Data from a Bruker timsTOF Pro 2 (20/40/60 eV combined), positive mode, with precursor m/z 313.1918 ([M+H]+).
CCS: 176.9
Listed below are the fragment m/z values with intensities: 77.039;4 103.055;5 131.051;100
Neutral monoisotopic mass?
312.1838
Which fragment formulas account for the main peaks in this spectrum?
131.051 C9H7O+, 103.055 C8H7+, 77.039 C6H5+
The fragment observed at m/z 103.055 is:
C8H7+
Characteristic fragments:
77.039 = phenyl
What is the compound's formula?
C19H24N2O2
Ring/double-bond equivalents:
9
Substructure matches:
amide, secondary amine, benzene ring, piperidine, furan
What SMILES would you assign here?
CC1CN(C(=O)C2CC2)CCC1NCc1cc2ccccc2o1
Identify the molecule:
N-[(1-benzofuran-2-yl)methyl]-1-cyclopropanecarbonyl-3-methylpiperidin-4-amine
